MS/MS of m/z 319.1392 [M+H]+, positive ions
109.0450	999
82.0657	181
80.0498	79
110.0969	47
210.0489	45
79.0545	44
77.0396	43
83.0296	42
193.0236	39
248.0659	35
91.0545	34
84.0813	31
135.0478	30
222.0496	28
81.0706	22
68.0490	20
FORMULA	C16H19FN4S
RDBE	9
SMILES	Fc1ccc(Cc2nnc(N3CCC4CCC(C3)N4)s2)cc1
INSTRUMENT	Bruker timsTOF Pro 2
COLLISION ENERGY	60 eV
CCS	175.6
